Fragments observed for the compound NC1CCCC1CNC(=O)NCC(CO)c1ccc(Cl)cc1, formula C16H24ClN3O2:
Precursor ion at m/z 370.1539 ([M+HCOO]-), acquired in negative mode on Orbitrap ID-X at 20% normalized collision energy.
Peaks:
strong (>30%): 44.9977
medium (5-30%): 156.1136 [C7H14N3O-] 166.0423 [C9H9ClN-] 324.1481 [C16H23ClN3O2-]
weak (<5%): 294.1377 [C15H21ClN3O-] 370.1539
